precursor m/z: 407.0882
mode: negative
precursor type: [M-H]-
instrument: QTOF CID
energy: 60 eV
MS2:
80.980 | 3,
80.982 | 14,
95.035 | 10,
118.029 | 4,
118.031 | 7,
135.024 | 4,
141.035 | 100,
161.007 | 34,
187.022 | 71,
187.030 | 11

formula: C22H17FN2O3S
smiles: O=C1NCCN(C(=O)c2cc3c(s2)-c2ccccc2OC3)C1c1ccccc1F
